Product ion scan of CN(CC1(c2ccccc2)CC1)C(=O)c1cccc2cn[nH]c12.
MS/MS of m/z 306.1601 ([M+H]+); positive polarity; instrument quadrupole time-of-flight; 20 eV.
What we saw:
abundant [30-100%]: 176.0824 [C9H10N3O+] 145.0403 [C8H5N2O+] 131.0862 [C10H11+]. less abundant [5-30%]: 306.1610 [C19H20N3O+] 103.0548 [C8H7+]. low abundance [0-5%]: 275.1178 [C18H15N2O+] 158.0720 [C9H8N3+] 91.0544 [C7H7+].
